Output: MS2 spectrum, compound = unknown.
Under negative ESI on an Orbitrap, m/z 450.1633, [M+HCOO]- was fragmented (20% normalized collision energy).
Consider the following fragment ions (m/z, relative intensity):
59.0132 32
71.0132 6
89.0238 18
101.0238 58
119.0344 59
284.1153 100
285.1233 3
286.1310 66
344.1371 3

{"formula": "C18H23N5O6", "smiles": "Cc1cc2nc3c(=O)[nH]c(=O)nc-3n(CC(O)C(O)C(O)CO)c2cc1N(C)C", "name": "Roseoflavin"}
